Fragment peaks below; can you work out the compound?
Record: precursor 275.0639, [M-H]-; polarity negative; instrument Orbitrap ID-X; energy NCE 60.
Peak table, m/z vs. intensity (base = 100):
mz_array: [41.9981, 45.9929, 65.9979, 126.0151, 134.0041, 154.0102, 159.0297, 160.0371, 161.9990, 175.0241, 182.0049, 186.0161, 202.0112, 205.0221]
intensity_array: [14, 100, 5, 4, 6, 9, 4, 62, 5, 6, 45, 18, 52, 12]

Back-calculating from [M-H]-, 275.0639 + 1.0073 yields a neutral mass of 276.0712 Da.
There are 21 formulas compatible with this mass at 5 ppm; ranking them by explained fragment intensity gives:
C11H11F3N2O3 -3.6 ppm, 99%
C8H12N4O7 +2.1 ppm, 93%
C6H14F2N4O4S +2.9 ppm, 90%
Consensus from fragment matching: C11H11F3N2O3 (-3.6 ppm error, RDBE 6).
Interpretation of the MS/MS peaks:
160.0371 C7H5F3N-, loss of C4H5NO3
159.0297 C7H4F3N-, loss of C4H6NO3
126.0151 C6H2F2N-, loss of C5H8FNO3
45.9929 NO2-, loss of C11H10F3NO
41.9981 CNO-, loss of C10H10F3NO2; cyanate
Class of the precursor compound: Benzenoids > Benzene and substituted derivatives > Trifluoromethylbenzenes
The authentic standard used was flutamide, C11H11F3N2O3, SMILES CC(C)C(=O)Nc1ccc([N+](=O)[O-])c(C(F)(F)F)c1.
Similar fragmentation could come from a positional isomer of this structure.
